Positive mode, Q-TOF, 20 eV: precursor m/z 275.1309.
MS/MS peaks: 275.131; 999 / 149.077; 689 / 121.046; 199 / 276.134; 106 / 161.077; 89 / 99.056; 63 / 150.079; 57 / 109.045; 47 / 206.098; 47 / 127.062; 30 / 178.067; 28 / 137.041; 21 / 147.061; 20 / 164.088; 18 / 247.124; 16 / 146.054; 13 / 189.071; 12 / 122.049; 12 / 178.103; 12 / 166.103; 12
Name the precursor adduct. [M+H]+
MolecularFormula: C14H15FN4O
Compound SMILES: C1CC1(CNC(=O)Cn1ccnn1)c1ccc(F)cc1
